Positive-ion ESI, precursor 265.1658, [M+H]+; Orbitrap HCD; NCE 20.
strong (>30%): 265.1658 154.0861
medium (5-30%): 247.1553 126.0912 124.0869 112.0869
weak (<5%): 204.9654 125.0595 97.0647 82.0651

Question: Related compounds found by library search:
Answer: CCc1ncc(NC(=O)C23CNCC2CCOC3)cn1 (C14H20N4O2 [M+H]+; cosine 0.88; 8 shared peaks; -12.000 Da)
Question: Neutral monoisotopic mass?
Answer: 264.1586
Question: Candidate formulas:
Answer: C13H20N4O2 (-0.4 ppm), C8H21ClN8 (+2.9 ppm), C12H24O6 (+4.7 ppm), C10H21FN4O3 (-4.7 ppm); 5 CHNOPSFCl formulas within 5 ppm
Question: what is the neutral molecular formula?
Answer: C13H20N4O2
Question: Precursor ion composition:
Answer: C13H21N4O2+
Question: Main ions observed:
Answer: 247.1553 C13H19N4O+; 154.0861 C8H12NO2+; 126.0912 C7H12NO+; 124.0869 C6H10N3+; 112.0869 C5H10N3+
Question: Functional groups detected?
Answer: amide, secondary amine, pyrrolidine, pyrazole
Question: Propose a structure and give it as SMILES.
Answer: Cc1c(NC(=O)C23CNCC2CCOC3)cnn1C
Question: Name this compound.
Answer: rac-(3aR,7aR)-N-(1,5-dimethyl-1H-pyrazol-4-yl)-octahydropyrano[3,4-c]pyrrole-3a-carboxamide
